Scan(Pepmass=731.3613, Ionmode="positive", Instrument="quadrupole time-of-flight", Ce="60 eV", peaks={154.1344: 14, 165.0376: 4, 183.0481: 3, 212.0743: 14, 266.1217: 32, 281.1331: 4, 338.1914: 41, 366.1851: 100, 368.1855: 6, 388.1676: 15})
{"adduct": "[2M+H]+", "precursor_ion": "C36H55N6O6S2+", "fragments": "266.1217 C14H20NO2S+; 212.0743 C10H14NO2S+; 154.1344 C8H16N3+", "formula": "C18H27N3O3S", "smiles": "CC(C)c1ccccc1S(=O)(=O)N1CCCC(N2CCNCC2=O)C1", "name": "1-{1-[2-(propan-2-yl)benzenesulfonyl]piperidin-3-yl}piperazin-2-one"}
